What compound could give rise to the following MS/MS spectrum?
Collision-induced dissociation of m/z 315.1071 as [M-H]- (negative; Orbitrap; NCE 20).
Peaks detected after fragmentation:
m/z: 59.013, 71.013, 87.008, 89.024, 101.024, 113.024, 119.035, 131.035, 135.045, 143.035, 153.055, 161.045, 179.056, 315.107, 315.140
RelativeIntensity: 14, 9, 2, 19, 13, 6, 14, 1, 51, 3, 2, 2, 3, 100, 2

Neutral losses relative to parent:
C6H12O6 (a hexose) to 135.045
Provide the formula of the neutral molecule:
C14H20O8
Biosynthetic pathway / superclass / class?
Shikimates and Phenylpropanoids > Phenylethanoids (C6-C2) > Phenylethanoids
Enter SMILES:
OCC1OC(OCCc2ccc(O)c(O)c2)C(O)C(O)C1O
What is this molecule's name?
dopaol beta-D-glucoside
Which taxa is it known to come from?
Sargentodoxa cuneata, Marchantia polymorpha, Aconitum napellus, among others
